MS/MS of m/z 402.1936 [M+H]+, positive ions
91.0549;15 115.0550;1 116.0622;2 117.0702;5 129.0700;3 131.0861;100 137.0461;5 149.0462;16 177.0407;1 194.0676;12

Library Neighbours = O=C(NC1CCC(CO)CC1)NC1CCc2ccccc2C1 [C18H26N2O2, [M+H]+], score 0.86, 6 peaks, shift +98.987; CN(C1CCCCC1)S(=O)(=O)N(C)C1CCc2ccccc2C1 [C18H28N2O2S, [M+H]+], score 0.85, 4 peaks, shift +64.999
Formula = C23H23N5O2
Smiles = O=C(Cn1[nH]cc2c(=O)ncnc1-2)NC(CCCc1ccccc1)c1ccccc1
Instrument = Bruker timsTOF Pro 2
Collision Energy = 40 eV
Ccs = 287.7
